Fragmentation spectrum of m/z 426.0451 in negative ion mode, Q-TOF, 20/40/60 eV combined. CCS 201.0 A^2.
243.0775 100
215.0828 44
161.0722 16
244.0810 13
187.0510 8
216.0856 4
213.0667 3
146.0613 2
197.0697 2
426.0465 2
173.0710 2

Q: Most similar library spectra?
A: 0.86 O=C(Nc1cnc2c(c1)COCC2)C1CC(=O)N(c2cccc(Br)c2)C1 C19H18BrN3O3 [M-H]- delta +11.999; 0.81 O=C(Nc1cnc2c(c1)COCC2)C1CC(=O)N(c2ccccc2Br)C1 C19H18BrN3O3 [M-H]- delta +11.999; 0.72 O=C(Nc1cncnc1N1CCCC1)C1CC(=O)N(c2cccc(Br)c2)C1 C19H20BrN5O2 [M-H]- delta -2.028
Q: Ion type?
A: [M-H]-
Q: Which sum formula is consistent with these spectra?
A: C20H18BrN3O3
Q: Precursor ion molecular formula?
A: C20H17BrN3O3-
Q: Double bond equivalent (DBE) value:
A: 13
Q: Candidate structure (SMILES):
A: c1ccc(N2CC(C(=O)Nc3ccc4c(c3)CCC(=O)N4)CC2=O)c(Br)c1
